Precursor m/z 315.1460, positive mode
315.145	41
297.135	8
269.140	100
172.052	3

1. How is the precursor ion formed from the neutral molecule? [M+H]+
2. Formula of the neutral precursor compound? C16H18N4O3
3. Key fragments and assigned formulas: 297.135 C16H17N4O2+, 269.140 C15H17N4O+
4. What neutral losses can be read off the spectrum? H2O (water) to 297.135; CH2O2 (formic acid (or H2O + CO)) to 269.140
5. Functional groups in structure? carboxylic acid; amide; benzene ring; piperidine
6. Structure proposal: CC1(C(=O)O)CCCN(C(=O)c2ncn(-c3ccccc3)n2)C1
7. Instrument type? Bruker timsTOF Pro 2
8. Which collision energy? 20 eV
